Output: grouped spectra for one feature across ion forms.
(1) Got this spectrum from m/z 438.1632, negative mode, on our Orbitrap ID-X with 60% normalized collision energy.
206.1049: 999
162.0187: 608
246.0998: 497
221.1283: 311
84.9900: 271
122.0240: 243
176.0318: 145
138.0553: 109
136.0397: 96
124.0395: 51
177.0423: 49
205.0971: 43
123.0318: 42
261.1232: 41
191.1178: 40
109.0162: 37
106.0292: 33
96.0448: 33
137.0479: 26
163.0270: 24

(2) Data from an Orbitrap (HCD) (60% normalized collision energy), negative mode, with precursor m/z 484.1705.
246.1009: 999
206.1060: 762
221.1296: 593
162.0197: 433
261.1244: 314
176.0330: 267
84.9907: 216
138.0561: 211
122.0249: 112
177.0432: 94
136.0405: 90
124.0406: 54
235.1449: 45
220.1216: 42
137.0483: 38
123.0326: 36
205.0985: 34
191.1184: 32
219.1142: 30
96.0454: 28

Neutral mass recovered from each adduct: 439.1705 from 438.1632 as [M-H]-; 439.1723 from 484.1705 as [M+HCOO]-.
FORMULA: C21H24F3N3O4
FRAGMENTS: from the [M+HCOO]- precursor, 261.1244 C14H17N2O3-, 246.1009 C13H14N2O3-, 221.1296 C12H17N2O2-, 206.1060 C11H14N2O2-, 162.0197 C8H4NO3-
SMILES: COc1cn(CC(=O)Nc2ccc(OC(F)(F)F)cc2)c(CN2CCCCC2)cc1=O
